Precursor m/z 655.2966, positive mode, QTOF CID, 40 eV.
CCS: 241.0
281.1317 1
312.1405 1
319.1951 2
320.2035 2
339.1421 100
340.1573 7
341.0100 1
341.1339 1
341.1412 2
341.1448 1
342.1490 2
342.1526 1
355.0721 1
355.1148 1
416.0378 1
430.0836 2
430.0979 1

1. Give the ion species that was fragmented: [2M+Na]+
2. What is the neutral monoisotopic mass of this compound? 316.1535
3. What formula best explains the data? C16H20N4O3
4. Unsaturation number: 9
